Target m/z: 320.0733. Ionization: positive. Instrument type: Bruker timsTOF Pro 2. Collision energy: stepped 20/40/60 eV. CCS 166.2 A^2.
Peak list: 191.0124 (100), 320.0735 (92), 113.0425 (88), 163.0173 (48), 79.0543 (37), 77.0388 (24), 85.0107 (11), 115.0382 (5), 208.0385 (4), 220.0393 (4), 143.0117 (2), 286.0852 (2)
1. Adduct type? [M+H-H2O]+
2. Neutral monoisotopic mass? 337.0760
3. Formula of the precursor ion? C14H14F4NOS+
4. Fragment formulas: 191.0124 C8H3F4O+, 113.0425 C6H9S+, 85.0107 C4H5S+, 79.0543 C6H7+, 77.0388 C6H5+
5. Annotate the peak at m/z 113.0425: C6H9S+
6. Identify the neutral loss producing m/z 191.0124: C6H11NS
7. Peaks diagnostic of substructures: 77.0388 = phenyl
8. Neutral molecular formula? C14H15F4NO2S
9. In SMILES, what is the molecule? O=C(NCC1(O)CCSCC1)c1cccc(C(F)(F)F)c1F
